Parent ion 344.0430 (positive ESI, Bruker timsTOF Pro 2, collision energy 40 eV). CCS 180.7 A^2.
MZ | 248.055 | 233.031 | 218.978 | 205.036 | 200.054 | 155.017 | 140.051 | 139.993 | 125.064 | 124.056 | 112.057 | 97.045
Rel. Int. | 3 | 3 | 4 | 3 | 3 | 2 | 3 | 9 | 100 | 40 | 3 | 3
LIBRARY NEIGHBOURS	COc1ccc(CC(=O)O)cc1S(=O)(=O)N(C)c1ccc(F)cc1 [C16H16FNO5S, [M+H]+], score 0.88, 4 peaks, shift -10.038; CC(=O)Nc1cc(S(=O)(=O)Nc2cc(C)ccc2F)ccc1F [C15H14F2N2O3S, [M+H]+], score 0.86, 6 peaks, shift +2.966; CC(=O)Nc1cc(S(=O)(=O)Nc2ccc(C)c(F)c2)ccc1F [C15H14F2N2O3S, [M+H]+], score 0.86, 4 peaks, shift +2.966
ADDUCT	[M+H]+
NEUTRAL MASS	343.0348
CANDIDATE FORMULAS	C7H11F5N3O5P (+0.2 ppm), C14H14FNO4S2 (+2.6 ppm), C11H19Cl2N3OS2 (+3.1 ppm), C11H6N9O3P (+7.6 ppm); 108 CHNOPSFCl formulas within 10 ppm
FORMULA	C14H14FNO4S2
RDBE	8
SMILES	COC(=O)c1scc(C)c1S(=O)(=O)Nc1ccc(C)cc1F
